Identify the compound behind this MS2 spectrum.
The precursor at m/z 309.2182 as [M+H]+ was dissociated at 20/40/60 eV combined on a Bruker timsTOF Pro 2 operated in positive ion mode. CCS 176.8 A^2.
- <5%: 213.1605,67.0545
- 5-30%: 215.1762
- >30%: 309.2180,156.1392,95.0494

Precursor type [M+H]+; M(neutral) = 309.2182 - 1.0073 = 308.2109 Da.
Searched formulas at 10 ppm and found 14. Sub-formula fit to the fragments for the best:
C10H28N8OS +0.8 ppm, 42%
C17H28N2O3 +3.0 ppm, 100%
C15H25FN6 -5.0 ppm, 59%
For C17H28N2O3, m/z 156.1392 corresponds to C9H18NO+; C15H25FN6 offers no such fragment.
C17H28N2O3 (+3.0 ppm, RDBE 5) gives the best fit to the product ions.
Here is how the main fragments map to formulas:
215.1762 C11H23N2O2+, loss of C6H6O
156.1392 C9H18NO+, loss of C8H11NO2
95.0494 C6H7O+, loss of C11H22N2O2
Substructure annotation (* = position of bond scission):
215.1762 *N(C)C(=O)CN1CCC(CO)(CCC)C1
156.1392 *CN1CCC(CO)(CCC)C1
95.0494 *Cc1ccc(C)o1
Pretty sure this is 2-[3-(hydroxymethyl)-3-propylpyrrolidin-1-yl]-N-methyl-N-[(5-methylfuran-2-yl)methyl]acetamide, C17H28N2O3, SMILES CCCC1(CO)CCN(CC(=O)N(C)Cc2ccc(C)o2)C1.
